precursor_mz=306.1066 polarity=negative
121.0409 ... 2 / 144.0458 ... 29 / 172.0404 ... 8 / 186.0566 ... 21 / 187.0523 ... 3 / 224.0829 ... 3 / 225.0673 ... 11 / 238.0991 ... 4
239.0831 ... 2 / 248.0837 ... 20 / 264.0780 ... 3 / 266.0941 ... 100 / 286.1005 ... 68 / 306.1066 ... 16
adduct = [M-H]-
formula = C15H15F2N3O2
groups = amide, secondary amine, benzene ring, pyridine, piperazine
smiles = O=C(c1cccc2ccc(O)nc12)N1CCNCC1C(F)F
instrument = Bruker timsTOF Pro 2
collision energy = 20 eV
ccs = 163.9
